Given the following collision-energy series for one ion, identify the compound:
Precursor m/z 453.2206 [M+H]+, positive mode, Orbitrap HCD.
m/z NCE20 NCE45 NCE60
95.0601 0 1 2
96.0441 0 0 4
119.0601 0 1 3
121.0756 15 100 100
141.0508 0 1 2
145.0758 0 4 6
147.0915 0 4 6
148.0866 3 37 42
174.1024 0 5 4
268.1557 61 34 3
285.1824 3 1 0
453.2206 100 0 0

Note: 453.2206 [C24H27F2N6O+] is the top peak at low CE, replaced by 121.0756 [C7H9N2+] once the energy is high.
- Annotated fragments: 268.1557 C15H18N5+, 148.0866 C8H10N3+, 121.0756 C7H9N2+
- What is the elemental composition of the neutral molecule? C24H26F2N6O
- Write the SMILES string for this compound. CC(NC(=O)CCc1ccc(F)c(F)c1)c1cncc(N2CCN(c3ccccn3)CC2)n1
